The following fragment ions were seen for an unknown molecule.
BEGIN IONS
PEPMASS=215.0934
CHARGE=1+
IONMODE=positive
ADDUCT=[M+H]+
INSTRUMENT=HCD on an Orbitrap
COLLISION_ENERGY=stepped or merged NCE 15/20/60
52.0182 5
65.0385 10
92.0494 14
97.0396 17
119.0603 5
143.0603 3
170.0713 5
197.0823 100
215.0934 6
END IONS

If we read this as [M+H]+, the neutral should be 215.0934 - 1.0073 = 214.0861 Da.
A 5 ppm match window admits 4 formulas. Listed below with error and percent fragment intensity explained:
C8H11FN4O2 -2.2 ppm, 31%
C11H10N4O +3.1 ppm, 100%
C7H15FO6 +4.0 ppm, 63%
C7H15FO6 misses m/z 92.0494; C11H10N4O gets it as C6H6N+.
Chosen: C11H10N4O. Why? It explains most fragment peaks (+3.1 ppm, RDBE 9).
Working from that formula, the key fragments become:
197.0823 C11H9N4+, loss of water (H2O)
170.0713 C10H8N3+, loss of formamide (or NH3 + CO) (CH3NO)
119.0603 C7H7N2+, loss of C4H4N2O
92.0494 C6H6N+, loss of C5H5N3O
Substructures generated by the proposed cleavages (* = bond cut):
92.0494 *c1ccccc1N
Hit: BG45, C11H10N4O, Nc1ccccc1NC(=O)c1cnccn1
